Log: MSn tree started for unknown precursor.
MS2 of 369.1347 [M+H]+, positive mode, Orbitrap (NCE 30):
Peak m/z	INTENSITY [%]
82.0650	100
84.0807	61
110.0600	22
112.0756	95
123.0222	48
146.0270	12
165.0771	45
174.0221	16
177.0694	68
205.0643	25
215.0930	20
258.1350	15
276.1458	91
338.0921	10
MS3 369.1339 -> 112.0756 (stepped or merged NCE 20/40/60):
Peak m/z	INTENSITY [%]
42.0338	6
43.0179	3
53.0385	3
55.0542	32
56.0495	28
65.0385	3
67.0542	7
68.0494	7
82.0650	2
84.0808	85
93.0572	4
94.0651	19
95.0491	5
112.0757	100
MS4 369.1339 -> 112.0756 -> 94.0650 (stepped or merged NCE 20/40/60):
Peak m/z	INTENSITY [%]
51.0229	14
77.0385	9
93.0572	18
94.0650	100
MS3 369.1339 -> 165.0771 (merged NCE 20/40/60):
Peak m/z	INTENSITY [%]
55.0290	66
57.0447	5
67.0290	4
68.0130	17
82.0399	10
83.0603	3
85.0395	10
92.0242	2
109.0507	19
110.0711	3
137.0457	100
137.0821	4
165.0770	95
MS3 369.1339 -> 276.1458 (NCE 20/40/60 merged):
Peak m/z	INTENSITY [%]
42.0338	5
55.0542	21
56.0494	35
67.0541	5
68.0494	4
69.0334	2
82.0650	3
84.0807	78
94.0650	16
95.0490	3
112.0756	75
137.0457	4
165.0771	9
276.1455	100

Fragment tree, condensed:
C14H21N6O4S+ -(C7H12N2O3S)-> C7H9N4O+
C14H21N6O4S+ -(CH3NO2S)-> C13H18N5O2+
Q: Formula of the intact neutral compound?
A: C14H20N6O4S
Q: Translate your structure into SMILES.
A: CCOc1cnc(-c2noc(C3CCN(S(=O)(=O)NC)CC3)n2)cn1
